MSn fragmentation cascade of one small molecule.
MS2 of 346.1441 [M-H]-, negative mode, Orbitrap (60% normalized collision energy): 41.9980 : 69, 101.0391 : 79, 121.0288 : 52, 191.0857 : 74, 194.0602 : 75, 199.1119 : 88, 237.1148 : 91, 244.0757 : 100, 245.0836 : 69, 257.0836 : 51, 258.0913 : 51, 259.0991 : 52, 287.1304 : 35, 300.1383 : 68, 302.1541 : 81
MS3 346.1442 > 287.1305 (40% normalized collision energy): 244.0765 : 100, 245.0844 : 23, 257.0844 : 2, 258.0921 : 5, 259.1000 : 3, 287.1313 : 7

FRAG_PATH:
C22H20NO3- -(C2H3O2)-> C20H17NO-
Neutral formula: C22H21NO3. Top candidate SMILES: CCCCc1c(O)[nH]c(-c2ccccc2)c(C(=O)c2ccccc2)c1=O.
